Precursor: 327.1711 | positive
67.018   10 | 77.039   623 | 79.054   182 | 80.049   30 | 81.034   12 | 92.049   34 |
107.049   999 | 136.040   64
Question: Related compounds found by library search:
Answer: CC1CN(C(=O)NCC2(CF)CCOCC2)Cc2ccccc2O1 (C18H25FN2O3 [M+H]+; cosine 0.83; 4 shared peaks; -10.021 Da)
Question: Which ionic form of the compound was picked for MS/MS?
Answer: [M+H]+
Question: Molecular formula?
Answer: C19H22N2O3
Question: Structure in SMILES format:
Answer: Cc1cc(=O)c(C(=O)NCc2cccc(OC3CCCC3)c2)c[nH]1
Question: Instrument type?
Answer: Bruker timsTOF Pro 2
Question: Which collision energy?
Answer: 60 eV
Question: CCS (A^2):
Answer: 192.5
